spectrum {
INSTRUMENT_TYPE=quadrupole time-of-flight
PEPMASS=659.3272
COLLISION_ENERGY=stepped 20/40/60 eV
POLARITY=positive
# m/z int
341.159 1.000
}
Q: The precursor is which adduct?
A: [2M+Na]+
Q: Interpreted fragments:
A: 341.159 C16H22N4NaO3+
Q: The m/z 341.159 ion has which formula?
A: C16H22N4NaO3+
Q: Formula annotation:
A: C16H22N4O3
Q: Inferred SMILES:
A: CCOc1nccc(C)c1C(=O)N1CCC2C(C1)NC(=O)N2C
